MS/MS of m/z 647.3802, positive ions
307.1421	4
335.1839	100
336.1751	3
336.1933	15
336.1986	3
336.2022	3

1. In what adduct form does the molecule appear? [2M+Na]+
2. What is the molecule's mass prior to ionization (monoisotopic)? 312.1950
3. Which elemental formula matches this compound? C18H24N4O
4. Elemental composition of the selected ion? C36H48N8NaO2+
5. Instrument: Bruker timsTOF Pro 2
6. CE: 60 eV
7. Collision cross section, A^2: 254.4
